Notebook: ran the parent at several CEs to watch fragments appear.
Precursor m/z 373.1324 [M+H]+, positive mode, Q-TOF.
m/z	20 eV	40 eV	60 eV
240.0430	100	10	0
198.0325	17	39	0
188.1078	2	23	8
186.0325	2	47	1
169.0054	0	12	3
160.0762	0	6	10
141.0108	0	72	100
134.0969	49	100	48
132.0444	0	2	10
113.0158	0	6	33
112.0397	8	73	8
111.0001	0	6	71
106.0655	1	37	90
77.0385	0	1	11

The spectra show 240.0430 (C11H11ClNO3+) as the strongest signal at low energy, with 141.0108 (C7H6ClO+) taking its place at high energy.
1. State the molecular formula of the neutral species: C20H21ClN2O3
2. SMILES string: O=C(COc1cccc(Cl)c1)NCCC(=O)N1CCCc2ccccc21
